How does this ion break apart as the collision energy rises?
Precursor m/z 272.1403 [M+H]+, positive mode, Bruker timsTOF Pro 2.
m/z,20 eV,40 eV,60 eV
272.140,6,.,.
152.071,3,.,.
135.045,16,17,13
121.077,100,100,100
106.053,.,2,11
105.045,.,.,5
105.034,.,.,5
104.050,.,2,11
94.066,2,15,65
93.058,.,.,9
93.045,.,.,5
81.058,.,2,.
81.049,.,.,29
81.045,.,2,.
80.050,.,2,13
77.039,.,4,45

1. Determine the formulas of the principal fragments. 135.045 C8H7O2+; 121.077 C7H9N2+; 106.053 C6H6N2+; 104.050 C7H6N+; 94.066 C6H8N+; 80.050 C5H6N+; 77.039 C6H5+
2. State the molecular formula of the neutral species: C15H17N3O2
3. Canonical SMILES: c1cc(CNC2CCCc3cn[nH]c32)c2c(c1)OCO2
